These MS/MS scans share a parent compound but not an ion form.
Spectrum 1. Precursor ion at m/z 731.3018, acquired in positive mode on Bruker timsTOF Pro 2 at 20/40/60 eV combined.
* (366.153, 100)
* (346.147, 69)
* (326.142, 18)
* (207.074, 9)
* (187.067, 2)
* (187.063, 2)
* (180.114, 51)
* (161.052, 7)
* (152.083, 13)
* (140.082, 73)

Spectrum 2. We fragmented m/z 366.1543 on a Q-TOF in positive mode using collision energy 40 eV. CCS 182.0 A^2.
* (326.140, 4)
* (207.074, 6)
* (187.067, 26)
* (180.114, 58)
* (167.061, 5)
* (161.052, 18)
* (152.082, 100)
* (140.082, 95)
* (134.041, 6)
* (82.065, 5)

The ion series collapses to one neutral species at 365.1473 from 731.3018 as [2M+H]+, 365.1470 from 366.1543 as [M+H]+.
Formula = C17H18F3N5O
Fragments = from the [2M+H]+ precursor, 366.153 C17H19F3N5O+, 346.147 C17H18F2N5O+, 140.082 C6H10N3O+
Smiles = N#Cc1ccc(C(F)(F)F)c(NCCCn2nc3n(c2=O)CCCC3)c1
